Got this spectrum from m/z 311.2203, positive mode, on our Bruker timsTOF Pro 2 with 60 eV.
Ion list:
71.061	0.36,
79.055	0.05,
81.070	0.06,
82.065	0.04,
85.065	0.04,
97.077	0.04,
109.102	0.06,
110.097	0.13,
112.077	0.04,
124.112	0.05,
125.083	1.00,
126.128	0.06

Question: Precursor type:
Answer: [M+H]+
Question: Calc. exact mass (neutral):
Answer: 310.2117
Question: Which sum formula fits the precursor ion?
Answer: C14H27N6O2+
Question: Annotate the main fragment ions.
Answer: 125.083 C5H9N4+; 110.097 C7H12N+; 71.061 C3H7N2+
Question: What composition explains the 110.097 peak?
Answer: C7H12N+
Question: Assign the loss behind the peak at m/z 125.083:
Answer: C9H18N2O2
Question: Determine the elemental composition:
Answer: C14H26N6O2
Question: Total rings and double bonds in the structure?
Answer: 5
Question: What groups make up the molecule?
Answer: alcohol, aniline nitrogen, urea, pyrrolidine
Question: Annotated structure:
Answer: CCCC1(CO)CCCN1C(=O)NCc1nnc(N(C)C)[nH]1
